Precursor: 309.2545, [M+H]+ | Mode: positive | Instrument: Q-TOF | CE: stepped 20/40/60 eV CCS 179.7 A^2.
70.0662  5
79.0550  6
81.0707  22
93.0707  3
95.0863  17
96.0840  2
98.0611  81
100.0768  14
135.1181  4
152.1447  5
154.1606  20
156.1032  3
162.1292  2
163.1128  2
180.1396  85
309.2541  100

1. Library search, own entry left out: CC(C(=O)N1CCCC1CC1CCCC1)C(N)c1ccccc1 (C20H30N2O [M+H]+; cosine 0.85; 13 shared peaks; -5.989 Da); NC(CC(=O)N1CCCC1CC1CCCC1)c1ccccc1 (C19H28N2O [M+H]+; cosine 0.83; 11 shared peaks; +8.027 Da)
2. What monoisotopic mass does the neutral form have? 308.2464
3. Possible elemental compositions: C11H32N8S (+0.5 ppm), C15H33FN2O3 (-1.0 ppm), C18H32N2O2 (+2.7 ppm), C13H33ClN6 (+5.5 ppm), C13H30F2N6 (-9.0 ppm); 6 CHNOPSFCl formulas within 10 ppm
4. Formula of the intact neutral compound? C18H32N2O2
5. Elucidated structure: C1CCCC1CC1CCCN1C(=O)NCCC1CCCOC1
